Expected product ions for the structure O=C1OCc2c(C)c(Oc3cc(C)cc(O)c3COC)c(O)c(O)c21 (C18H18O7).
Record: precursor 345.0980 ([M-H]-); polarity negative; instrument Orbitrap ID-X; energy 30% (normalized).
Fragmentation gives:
44.9978 5, 123.0452 4, 149.0242 13, 163.0400 4, 175.0398 23, 177.0191 9, 191.0345 4, 197.0965 5, 218.0216 4, 219.0296 3, 225.0912 11, 241.0861 9, 251.0702 5, 254.0571 6, 267.0652 6, 269.0807 35, 285.0755 14, 295.0598 12, 313.0702 100.
